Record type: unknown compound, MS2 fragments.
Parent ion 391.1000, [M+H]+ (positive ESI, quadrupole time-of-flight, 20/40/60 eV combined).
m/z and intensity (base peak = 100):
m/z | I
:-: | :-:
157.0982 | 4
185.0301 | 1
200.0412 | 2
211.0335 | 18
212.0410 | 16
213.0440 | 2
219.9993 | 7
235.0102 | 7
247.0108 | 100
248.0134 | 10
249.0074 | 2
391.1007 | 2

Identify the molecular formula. C18H19ClN4O2S
Any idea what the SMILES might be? CNC(=O)C1CN(Cc2c(-c3ccc(Cl)cc3)nc3sccn23)CCO1
